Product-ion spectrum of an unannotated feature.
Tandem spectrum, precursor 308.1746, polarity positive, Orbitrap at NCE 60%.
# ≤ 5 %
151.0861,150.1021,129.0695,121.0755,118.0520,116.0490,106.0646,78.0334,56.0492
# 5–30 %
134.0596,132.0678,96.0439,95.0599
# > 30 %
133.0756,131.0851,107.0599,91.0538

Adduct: [M+H]+
Formula: C19H21N3O
Smiles: C1(C(=O)NC2CN(c3ccccn3)C2)CCCc2ccccc21
Name: N-[1-(pyridin-2-yl)azetidin-3-yl]-1,2,3,4-tetrahydronaphthalene-1-carboxamide
